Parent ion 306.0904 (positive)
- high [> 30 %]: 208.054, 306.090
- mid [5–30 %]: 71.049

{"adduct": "[M+H]+", "formula": "C14H15N3O3S", "groups": "amide, methoxy, benzene ring", "smiles": "COc1ccc(-c2nnc(NC(=O)C3CCCO3)s2)cc1", "instrument": "Orbitrap ID-X", "collision_energy": "20% (normalized)"}
